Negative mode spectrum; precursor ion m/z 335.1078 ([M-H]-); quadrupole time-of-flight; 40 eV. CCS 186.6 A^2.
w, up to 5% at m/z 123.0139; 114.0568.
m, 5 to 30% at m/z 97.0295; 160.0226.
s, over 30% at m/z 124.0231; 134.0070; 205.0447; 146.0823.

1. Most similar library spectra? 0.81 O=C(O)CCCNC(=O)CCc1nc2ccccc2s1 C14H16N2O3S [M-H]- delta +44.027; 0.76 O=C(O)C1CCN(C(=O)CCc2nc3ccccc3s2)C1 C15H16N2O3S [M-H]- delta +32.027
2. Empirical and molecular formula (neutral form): C16H20N2O4S
3. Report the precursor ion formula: C16H19N2O4S-
4. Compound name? 3-[3-(1,3-benzothiazol-2-yl)propanamido]-4-methoxy-3-methylbutanoic acid
5. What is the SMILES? COCC(C)(CC(=O)O)NC(=O)CCc1nc2ccccc2s1
